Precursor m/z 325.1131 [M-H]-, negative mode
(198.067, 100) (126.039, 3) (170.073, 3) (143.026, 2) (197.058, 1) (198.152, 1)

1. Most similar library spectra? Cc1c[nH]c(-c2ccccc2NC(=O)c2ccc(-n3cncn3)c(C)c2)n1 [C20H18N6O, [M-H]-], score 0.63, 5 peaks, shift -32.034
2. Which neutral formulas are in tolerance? C17H18N4OS (+0.7 ppm), C9H19F5N4OS (+1.2 ppm), C12H18F4N4S (+4.7 ppm), C14H24F2O2S2 (+5.5 ppm); 53 CHNOPSFCl formulas within 10 ppm
3. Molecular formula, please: C17H18N4OS
4. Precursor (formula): C17H17N4OS-
5. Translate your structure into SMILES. CCCc1ncc(C(=O)Nc2ccccc2-c2nc(C)c[nH]2)s1
6. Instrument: Bruker timsTOF Pro 2
7. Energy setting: 40 eV
8. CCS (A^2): 181.3
